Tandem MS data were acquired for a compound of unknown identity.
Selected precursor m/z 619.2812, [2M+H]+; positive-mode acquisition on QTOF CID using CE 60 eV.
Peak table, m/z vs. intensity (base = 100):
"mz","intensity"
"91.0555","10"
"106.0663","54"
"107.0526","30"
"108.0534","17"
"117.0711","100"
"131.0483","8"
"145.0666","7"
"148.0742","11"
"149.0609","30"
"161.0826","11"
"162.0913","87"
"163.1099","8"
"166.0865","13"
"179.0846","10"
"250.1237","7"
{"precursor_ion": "C38H39N2O6+", "fragments": "166.0865 C9H12NO2+; 162.0913 C10H12NO+; 149.0609 C9H9O2+; 117.0711 C9H9+; 106.0663 C7H8N+", "diagnostic_ions": "91.0555 = benzyl/tropylium", "formula": "C19H19NO3", "rdbe": "11", "smiles": "O=C(O)CC(NC(=O)C1CCc2ccccc21)c1ccccc1", "name": "3-[(2,3-dihydro-1H-inden-1-yl)formamido]-3-phenylpropanoic acid"}
